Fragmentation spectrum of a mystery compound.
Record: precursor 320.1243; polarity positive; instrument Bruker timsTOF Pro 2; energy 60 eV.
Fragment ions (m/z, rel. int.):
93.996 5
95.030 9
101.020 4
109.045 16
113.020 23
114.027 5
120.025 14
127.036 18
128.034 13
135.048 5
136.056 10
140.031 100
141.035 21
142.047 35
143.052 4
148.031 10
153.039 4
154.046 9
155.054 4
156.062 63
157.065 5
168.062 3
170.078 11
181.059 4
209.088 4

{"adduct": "[M+H]+", "formula": "C13H19F2N3O2S", "smiles": "c1c(F)ccc(N2CCC(C)N(S(=O)(=O)NC)CC2)c1F"}
